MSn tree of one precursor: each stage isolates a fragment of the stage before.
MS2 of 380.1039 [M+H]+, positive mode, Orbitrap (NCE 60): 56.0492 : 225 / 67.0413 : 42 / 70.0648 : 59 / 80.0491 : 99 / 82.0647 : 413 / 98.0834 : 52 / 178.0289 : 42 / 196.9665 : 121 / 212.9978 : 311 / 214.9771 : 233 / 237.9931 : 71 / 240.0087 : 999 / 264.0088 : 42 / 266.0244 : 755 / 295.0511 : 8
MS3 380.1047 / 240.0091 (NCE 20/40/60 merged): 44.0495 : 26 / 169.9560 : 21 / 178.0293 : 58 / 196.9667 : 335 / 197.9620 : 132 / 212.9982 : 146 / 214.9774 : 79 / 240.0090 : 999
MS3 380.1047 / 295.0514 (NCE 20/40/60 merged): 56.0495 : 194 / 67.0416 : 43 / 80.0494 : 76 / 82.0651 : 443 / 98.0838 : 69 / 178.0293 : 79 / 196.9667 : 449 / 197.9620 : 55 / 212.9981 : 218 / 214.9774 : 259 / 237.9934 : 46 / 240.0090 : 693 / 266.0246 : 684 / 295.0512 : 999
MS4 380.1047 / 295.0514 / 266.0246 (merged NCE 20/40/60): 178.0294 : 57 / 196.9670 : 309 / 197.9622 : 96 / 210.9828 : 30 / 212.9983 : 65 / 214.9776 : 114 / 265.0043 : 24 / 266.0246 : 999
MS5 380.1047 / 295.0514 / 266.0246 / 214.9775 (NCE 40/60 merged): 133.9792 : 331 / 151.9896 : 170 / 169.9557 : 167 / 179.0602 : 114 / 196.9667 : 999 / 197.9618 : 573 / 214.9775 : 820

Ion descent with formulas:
C17H20Cl2N5O+, minus C7H12N2O gives C10H8Cl2N3+
C17H20Cl2N5O+, minus C4H7NO gives C13H13Cl2N4+, minus CH3N gives C12H10Cl2N3+
Formula:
C17H19Cl2N5O
Molecular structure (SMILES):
O=C(CN1CCN(c2cnc3cc(Cl)c(Cl)cc3n2)CC1)NC1CC1
